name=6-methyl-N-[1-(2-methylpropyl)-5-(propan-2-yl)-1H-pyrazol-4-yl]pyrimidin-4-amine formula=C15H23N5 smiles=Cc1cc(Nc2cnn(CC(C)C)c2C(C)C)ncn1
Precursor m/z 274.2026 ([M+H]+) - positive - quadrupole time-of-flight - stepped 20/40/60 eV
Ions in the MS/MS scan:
94.053 5 C5H6N2+
95.061 2 C5H7N2+
110.072 3 C5H8N3+
122.072 7 C6H8N3+
130.066 3 C9H8N+
132.058 9
134.071 3 C7H8N3+
149.083 3
174.103 4
176.094 15 C8H10N5+
188.107 7
202.110 4 C10H12N5+
218.141 9 C11H16N5+
232.157 17 C12H18N5+
274.204 100 C15H24N5+
CCS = 172.2
